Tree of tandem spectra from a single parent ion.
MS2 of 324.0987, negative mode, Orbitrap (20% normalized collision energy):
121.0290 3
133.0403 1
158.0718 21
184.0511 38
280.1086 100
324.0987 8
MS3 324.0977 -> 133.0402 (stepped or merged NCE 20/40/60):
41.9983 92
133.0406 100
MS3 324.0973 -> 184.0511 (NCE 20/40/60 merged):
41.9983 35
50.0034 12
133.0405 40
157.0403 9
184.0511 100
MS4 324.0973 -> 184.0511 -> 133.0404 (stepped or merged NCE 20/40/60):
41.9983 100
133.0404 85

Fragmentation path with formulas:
C17H14N3O4- -(C7H8O3)-> C10H6N3O- -(C3HN)-> C7H5N2O-
ADDUCT	[M-H]-
FORMULA	C17H15N3O4
SMILES	Cc1ccc(CC(=O)Nc2cccc(-n3ccc(C(=O)O)n3)c2)o1
